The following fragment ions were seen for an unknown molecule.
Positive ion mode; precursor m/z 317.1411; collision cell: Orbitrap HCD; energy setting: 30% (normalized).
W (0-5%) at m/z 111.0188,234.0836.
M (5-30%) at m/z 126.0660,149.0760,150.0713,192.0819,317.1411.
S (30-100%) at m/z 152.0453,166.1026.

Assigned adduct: [M+H]+. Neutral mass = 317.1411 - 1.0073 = 316.1338 Da.
formula_candidates=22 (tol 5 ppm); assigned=C16H17FN4O2; error=+0.9 ppm; rdbe=10
Product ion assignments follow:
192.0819 C11H11FNO+, loss of C5H7N3O
166.1026 C10H13FN+, loss of C6H5N3O2
152.0453 C6H6N3O2+, loss of C10H12FN
149.0760 C10H10F+, loss of C6H8N4O2
126.0660 C5H8N3O+, loss of C11H10FNO
Here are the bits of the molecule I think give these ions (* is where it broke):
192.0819 *C(=O)N1CCc2cccc(F)c2C1C
166.1026 *N1CCc2cccc(F)c2C1C
152.0453 *C(=O)Nc1cc(OC)ncn1
149.0760 *CCc1cccc(F)c1C(*)C
Record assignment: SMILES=COc1cc(NC(=O)N2CCc3cccc(F)c3C2C)ncn1; formula=C16H17FN4O2
